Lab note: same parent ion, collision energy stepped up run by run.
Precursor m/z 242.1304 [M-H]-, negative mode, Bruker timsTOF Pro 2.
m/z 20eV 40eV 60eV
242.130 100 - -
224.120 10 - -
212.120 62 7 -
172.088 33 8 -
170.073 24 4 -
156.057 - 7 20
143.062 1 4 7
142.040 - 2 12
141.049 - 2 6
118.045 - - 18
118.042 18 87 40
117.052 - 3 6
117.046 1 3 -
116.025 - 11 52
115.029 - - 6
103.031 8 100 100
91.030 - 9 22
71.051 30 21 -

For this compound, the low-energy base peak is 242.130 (C14H16N3O-) and the high-energy base peak is 103.031 (C6H3N2-).
formula: C14H17N3O
smiles: CC1(C)C(Nc2ccc(C#N)nc2)C2CCOC21
